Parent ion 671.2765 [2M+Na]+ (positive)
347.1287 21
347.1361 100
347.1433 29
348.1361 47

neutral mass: 324.1447
formula: C15H16N8O
instrument: Bruker timsTOF Pro 2
collision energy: 20 eV
ccs: 253.0
